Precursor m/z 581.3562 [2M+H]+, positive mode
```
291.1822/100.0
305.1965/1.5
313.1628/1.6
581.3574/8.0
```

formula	C15H22N4O2
instrument	Bruker timsTOF Pro 2
collision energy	20 eV
ccs	238.1
